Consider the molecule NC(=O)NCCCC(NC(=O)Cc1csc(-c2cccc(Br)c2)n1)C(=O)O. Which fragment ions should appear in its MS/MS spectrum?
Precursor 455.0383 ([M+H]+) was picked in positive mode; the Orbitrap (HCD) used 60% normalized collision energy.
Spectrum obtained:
large: 251.9476 [C10H7BrNS+], 70.9948, 70.0650 [C4H8N+] | medium: 279.9429 [C11H7BrNOS+], 113.0708 [C5H9N2O+], 114.0549 [C5H8NO2+], 44.9793 | small: 278.9587 [C11H8BrN2S+]
